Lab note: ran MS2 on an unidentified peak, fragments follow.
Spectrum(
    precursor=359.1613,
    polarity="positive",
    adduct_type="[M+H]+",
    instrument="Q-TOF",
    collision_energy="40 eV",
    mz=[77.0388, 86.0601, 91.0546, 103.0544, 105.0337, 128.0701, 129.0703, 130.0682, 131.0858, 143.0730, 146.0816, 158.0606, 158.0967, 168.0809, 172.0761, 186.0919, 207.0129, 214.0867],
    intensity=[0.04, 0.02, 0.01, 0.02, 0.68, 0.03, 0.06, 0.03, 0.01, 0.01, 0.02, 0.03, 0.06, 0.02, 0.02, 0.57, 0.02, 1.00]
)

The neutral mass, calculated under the [M+H]+ assumption, is 359.1613 - 1.0073 = 358.1540 Da.
Mass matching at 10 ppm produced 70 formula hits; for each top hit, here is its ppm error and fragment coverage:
C12H22N8O3S +1.3 ppm, 98%
C19H22N2O5 +3.2 ppm, 97%
C17H19FN6O2 -3.7 ppm, 98%
C18H23N4O2P -5.1 ppm, 98%
Tie-break: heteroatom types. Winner C19H22N2O5 (+3.2 ppm, RDBE 10); runner-up C12H22N8O3S needs more element kinds.
Consistent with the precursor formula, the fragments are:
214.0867 C13H12NO2+, loss of C6H11NO3
186.0919 C12H12NO+, loss of C7H11NO4
158.0967 C11H12N+, loss of C8H11NO5
128.0701 C6H10NO2+, loss of C13H13NO3
77.0388 C6H5+, loss of C13H18N2O5; phenyl
Interpreted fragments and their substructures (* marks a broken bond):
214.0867 *C(=O)CCCc1ncc(-c2ccccc2)o1
186.0919 *CCCc1ncc(-c2ccccc2)o1
77.0388 *c1ccccc1
Match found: C19H22N2O5 / O=C(O)CC1CN(C(=O)CCCc2ncc(-c3ccccc3)o2)CCO1
